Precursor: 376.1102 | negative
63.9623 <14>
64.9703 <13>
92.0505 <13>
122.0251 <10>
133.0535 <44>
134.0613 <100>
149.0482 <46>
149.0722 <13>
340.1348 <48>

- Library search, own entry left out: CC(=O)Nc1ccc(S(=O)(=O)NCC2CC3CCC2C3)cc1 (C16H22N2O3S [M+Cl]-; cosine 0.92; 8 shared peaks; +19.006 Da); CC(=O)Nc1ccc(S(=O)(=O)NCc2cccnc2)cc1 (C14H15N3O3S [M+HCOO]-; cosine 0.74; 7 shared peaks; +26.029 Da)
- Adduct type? [M+Cl]-
- Which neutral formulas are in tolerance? C15H23N3O4S (-0.4 ppm), C8H20F5N7S (-3.8 ppm), C17H24ClNO4 (+4.1 ppm), C16H24NO5P (+4.7 ppm), C15H26ClF2NOS (+4.8 ppm); 26 CHNOPSFCl formulas within 5 ppm
- Determine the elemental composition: C15H23N3O4S
- Annotate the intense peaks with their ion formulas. 340.1348 C15H22N3O4S-; 134.0613 C8H8NO-; 63.9623 O2S-
- Degrees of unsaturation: 6
- Structural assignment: O=S(=O)(NCCCN1CCOCC1)c1ccc(NC(C)=O)cc1
- MS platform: Orbitrap ID-X
- Which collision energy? 60% (normalized)
